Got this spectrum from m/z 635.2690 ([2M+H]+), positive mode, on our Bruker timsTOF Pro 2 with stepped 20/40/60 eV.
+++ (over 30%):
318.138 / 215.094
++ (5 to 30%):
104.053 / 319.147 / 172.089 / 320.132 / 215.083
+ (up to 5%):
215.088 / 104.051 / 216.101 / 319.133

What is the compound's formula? C15H19N5OS. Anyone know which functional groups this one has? urea, thioether, benzene ring. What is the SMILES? CC(NC(=O)N1CCSCC1)c1ccc(-n2cncn2)cc1.
